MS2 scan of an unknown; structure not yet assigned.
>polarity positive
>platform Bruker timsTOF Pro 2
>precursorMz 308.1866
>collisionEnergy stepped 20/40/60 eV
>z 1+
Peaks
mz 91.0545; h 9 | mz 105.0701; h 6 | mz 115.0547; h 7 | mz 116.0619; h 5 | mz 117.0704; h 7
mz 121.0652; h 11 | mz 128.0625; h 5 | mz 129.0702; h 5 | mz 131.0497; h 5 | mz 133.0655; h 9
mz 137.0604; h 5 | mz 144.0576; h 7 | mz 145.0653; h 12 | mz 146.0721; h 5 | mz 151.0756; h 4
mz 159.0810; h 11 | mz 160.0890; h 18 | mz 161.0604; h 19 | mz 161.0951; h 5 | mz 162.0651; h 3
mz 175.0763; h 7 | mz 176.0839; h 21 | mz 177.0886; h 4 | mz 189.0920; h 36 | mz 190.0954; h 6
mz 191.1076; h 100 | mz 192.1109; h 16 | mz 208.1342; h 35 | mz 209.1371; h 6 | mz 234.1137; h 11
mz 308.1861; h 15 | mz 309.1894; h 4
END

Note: [M+H]+ assumed; M = 308.1866 - 1.0073 = 307.1793 Da.
Tolerance 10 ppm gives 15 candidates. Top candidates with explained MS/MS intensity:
C17H25NO4 +3.1 ppm, 87%
C11H26N5O3P +6.5 ppm, 59%
C10H22FN7O3 +8.2 ppm, 66%
Fragment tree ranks C17H25NO4 first (+3.1 ppm, RDBE 6).
Sub-formulas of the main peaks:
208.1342 C12H18NO2+, loss of C5H8O2
191.1076 C12H15O2+, loss of C5H11NO2
189.0920 C12H13O2+, loss of C5H13NO2
176.0839 C11H12O2+, loss of C6H14NO2
161.0604 C10H9O2+, loss of C7H17NO2
Fragment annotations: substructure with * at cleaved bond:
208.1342 *N1CC(Cc2cc(OC)cc(OC)c2)C1
191.1076 *CC(C*)Cc1cc(OC)cc(OC)c1
189.0920 *CC(C*)Cc1cc(OC)cc(OC)c1
161.0604 *C(*)Cc1cc(OC)cc(OC)c1
Annotation: COc1cc(CC2CN(C(=O)C(O)C(C)C)C2)cc(OC)c1, C17H25NO4
